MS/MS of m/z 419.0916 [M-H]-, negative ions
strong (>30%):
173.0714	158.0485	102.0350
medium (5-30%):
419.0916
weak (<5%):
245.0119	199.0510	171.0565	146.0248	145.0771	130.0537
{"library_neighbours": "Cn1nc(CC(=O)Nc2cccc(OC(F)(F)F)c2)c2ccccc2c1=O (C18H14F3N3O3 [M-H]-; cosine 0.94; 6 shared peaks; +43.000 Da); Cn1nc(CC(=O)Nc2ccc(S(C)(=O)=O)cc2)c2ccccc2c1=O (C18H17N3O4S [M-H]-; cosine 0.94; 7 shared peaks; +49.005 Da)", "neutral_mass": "420.0989", "candidate_formulas": "C22H17ClN4O3 (-0.1 ppm), C18H22ClFO8 (+0.4 ppm), C13H27ClFN4O2PS2 (+0.8 ppm), C18H10F2N10O (-4.4 ppm), C15H13F5N6O3 (+4.6 ppm); 130 CHNOPSFCl formulas within 5 ppm", "formula": "C22H17ClN4O3", "precursor_ion": "C22H16ClN4O3-", "smiles": "Cn1nc(CC(=O)Nc2ccc(Oc3ccncc3)c(Cl)c2)c2ccccc2c1=O", "name": "N-[3-chloro-4-(pyridin-4-yloxy)phenyl]-2-(3-methyl-4-oxo-3,4-dihydrophthalazin-1-yl)acetamide", "instrument": "Orbitrap ID-X, MSn scans merged into one pseudo-MS2", "collision_energy": "merged NCE 20/30/40/60"}
